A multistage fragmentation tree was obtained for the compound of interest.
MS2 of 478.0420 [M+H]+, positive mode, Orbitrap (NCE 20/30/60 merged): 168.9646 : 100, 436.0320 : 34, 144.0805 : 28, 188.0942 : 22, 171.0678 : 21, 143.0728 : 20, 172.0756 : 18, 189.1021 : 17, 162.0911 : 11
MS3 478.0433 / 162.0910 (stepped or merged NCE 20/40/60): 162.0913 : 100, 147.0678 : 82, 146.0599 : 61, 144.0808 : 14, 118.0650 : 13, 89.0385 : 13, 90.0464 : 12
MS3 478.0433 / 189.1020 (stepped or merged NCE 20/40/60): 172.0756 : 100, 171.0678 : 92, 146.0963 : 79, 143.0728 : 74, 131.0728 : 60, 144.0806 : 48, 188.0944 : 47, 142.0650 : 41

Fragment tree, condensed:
C20H21BrN3O4S+, minus C9H8BrNO3S gives C11H13N2O+
What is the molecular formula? C20H20BrN3O4S. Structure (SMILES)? CC(=O)Nc1onc(C)c1-c1ccc(C)c(S(=O)(=O)NCc2ccc(Br)cc2)c1. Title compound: N-[4-(3-{[(4-BROMOPHENYL)METHYL]SULFAMOYL}-4-METHYLPHENYL)-3-METHYL-1,2-OXAZOL-5-YL]ACETAMIDE.
